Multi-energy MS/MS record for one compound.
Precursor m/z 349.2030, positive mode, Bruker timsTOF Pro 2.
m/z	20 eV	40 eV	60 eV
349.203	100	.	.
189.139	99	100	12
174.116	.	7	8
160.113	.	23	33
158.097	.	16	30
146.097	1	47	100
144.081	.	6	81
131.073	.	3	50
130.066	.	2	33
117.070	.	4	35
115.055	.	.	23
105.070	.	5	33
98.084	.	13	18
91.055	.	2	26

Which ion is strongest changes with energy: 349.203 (C21H25N4O+) at the low end, 146.097 (C10H12N+) at the high end.
{"adduct": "[M+H]+", "fragments": "189.139 C12H17N2+; 160.113 C11H14N+; 158.097 C11H12N+; 146.097 C10H12N+; 144.081 C10H10N+; 131.073 C9H9N+; 130.066 C9H8N+; 117.070 C9H9+", "formula": "C21H24N4O", "smiles": "CN1CCN(Cc2nc3ccccc3c(=O)n2C)C(c2ccccc2)C1"}
